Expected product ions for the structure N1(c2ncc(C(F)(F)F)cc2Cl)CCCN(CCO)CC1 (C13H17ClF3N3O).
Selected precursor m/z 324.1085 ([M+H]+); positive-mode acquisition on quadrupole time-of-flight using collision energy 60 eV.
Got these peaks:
Strong: m/z 179.9827 [C6H2ClF3N+]	209.0091 [C7H5ClF3N2+]
Medium: m/z 146.0216 [C6H3F3N+]	173.0325 [C7H4F3N2+]	181.9981 [C6H4ClF3N+]	223.0237 [C8H7ClF3N2+]
